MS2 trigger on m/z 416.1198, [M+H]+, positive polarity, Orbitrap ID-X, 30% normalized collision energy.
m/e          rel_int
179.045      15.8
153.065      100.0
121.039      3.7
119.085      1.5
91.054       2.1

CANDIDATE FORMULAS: C27H14FN3O (+1.0 ppm), C17H15F2N9S (-3.4 ppm), C21H16F3N3O3 (-4.5 ppm), C16H22N3O8P (-4.6 ppm); 100 CHNOPSFCl formulas within 5 ppm
FORMULA: C21H16F3N3O3
GROUPS: amide, imide, methoxy, urea, benzene ring, pyridine, trifluoromethyl
SMILES: COc1ccncc1C(=O)NC(=O)Nc1ccc(-c2ccccc2)c(C(F)(F)F)c1
NAME: S1P1 Agonist III
